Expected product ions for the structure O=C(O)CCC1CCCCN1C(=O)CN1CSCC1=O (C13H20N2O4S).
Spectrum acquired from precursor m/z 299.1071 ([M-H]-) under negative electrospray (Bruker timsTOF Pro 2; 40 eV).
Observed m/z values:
72.974 (3) [C2HOS-]
110.097 (8) [C7H12N-]
136.077 (2) [C8H10NO-]
138.092 (9) [C8H12NO-]
156.103 (100) [C8H14NO2-]
186.096 (9)
194.107 (3) [C10H14N2O2-]
Collision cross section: 181.5
